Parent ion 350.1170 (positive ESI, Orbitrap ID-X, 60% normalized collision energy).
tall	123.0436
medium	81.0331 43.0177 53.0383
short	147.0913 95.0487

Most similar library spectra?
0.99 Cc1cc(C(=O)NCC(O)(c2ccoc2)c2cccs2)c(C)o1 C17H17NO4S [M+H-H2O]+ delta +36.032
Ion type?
[M+H]+
From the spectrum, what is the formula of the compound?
C16H19N3O4S
Annotated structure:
c1c(C)oc(C)c1C(=O)NCCN1c2ccccc2N(C)S1(=O)=O
